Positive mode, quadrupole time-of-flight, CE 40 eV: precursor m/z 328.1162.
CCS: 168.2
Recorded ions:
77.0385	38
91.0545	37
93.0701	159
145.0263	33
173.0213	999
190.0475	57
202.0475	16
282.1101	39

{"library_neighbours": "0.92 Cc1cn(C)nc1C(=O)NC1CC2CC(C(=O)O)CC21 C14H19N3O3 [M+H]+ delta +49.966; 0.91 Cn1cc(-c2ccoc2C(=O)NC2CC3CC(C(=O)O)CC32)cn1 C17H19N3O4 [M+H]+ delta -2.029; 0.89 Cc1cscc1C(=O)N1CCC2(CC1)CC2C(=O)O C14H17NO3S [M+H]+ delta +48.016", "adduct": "[M+H]+", "candidate_formulas": "C11H14FN7O4 (-0.6 ppm), C16H16F3NO3 (+2.1 ppm), C12H15F2N7S (+3.5 ppm), C9H19FN5O5P (-5.7 ppm); 54 CHNOPSFCl formulas within 10 ppm", "formula": "C16H16F3NO3", "smiles": "O=C(O)C1CC2CCC1N(C(=O)c1ccc(C(F)F)cc1F)C2"}
